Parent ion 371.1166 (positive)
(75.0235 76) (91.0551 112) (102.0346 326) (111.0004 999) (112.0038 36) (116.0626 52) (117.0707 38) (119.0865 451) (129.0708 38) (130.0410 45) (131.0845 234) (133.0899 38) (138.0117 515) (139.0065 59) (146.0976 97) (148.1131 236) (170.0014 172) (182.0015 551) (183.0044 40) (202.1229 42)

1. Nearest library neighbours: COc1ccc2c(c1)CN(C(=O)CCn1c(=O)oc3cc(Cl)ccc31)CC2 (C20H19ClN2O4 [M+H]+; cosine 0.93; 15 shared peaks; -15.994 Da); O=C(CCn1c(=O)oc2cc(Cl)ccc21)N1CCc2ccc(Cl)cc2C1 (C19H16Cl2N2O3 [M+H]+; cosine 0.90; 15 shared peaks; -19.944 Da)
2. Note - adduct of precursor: [M+H]+
3. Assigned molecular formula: C20H19ClN2O3
4. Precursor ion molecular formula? C20H20ClN2O3+
5. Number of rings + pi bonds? 12
6. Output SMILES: Cc1cccc2c1CCN(C(=O)CCn1c(=O)oc3cc(Cl)ccc31)C2
7. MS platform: Bruker timsTOF Pro 2
8. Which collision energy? 60 eV
9. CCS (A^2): 191.1
